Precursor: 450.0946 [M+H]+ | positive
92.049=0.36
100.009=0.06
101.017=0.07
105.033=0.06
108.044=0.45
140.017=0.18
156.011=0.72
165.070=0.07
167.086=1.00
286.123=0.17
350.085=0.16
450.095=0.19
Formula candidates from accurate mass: C23H19N3O3S2 (+1.2 ppm), C20H20FN3O4S2 (-1.3 ppm), C14H26Cl2N3O7P (-2.7 ppm); 152 CHNOPSFCl formulas within 5 ppm
Elemental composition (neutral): C23H19N3O3S2
What's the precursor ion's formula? C23H20N3O3S2+
Molecular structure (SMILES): O=C(Nc1ccc(S(=O)(=O)Nc2nccs2)cc1)C(c1ccccc1)c1ccccc1
MS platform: Orbitrap ID-X
Which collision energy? stepped or merged NCE 20/30/60
